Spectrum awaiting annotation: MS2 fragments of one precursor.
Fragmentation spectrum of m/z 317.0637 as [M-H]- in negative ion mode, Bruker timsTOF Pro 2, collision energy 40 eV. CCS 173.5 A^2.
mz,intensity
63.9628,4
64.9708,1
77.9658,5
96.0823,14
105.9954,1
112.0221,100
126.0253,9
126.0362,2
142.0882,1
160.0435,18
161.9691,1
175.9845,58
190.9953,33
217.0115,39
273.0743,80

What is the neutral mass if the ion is [M-H]-? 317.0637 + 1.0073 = 318.0710 Da.
10 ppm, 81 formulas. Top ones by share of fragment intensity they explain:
C10H12F2N6O2S -0.2 ppm, 100%
C12H18N2O4S2 +0.6 ppm, 100%
C11H16FN4O2PS -1.8 ppm, 100%
C9H16F2N2O6S +4.0 ppm, 100%
Fragment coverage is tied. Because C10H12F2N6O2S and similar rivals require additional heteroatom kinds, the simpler C12H18N2O4S2 is chosen (+0.6 ppm; RDBE 5).
Fragment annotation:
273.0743 C11H17N2O2S2-, loss of carbon dioxide (CO2)
217.0115 C7H9N2O2S2-, loss of C5H8O2
190.9953 C5H7N2O2S2-, loss of C7H10O2
175.9845 C5H6NO2S2-, loss of C7H11NO2
160.0435 C6H10NO2S-, loss of C6H7NO2S
112.0221 C5H6NS-, loss of C7H11NO4S
96.0823 C6H10N-, loss of C6H7NO4S2
77.9658 NO2S-, loss of C12H17NO2S
63.9628 O2S-, loss of C12H17N2O2S
Structure: CCc1ncc(S(=O)(=O)N2CC(C(=O)O)CCC2C)s1 (C12H18N2O4S2).
